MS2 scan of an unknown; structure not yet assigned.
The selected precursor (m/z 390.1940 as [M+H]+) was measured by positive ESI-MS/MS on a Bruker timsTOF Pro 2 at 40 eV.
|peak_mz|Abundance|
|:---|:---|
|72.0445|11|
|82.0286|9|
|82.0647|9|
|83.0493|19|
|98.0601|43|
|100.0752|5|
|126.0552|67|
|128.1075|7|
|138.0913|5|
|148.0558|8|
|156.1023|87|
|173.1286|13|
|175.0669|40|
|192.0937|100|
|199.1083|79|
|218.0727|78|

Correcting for [M+H]+, the parent compound comes out at 390.1940 - 1.0073 = 389.1867 Da.
Got 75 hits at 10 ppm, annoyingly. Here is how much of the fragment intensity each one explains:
C20H28N3O3P -0.3 ppm, 99%
C10H26F2N9O3P +0.8 ppm, 100%
C19H24FN5O3 +1.0 ppm, 100%
C13H25FN9O2P +3.7 ppm, 100%
C22H23N5O2 +4.0 ppm, 92%
The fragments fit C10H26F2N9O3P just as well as C19H24FN5O3, but the true formula is C19H24FN5O3 (+1.0 ppm, RDBE 10).
My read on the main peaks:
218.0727 C11H9FN3O+, loss of C8H16N2O2
199.1083 C9H15N2O3+, loss of C10H10FN3
192.0937 C10H11FN3+, loss of C9H14N2O3
156.1023 C8H14NO2+, loss of C11H11FN4O
126.0552 C6H8NO2+, loss of C13H17FN4O
Here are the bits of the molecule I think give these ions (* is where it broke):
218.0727 *C(=O)NCc1ccc(-n2ccnc2)c(F)c1
199.1083 *C(=O)NCC1CCC(C(=O)N(C)C)O1
192.0937 *NCc1ccc(-n2ccnc2)c(F)c1
156.1023 *CC1CCC(C(=O)N(C)C)O1
This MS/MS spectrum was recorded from CN(C)C(=O)C1CCC(CNC(=O)NCc2ccc(-n3ccnc3)c(F)c2)O1, which has the formula C19H24FN5O3.
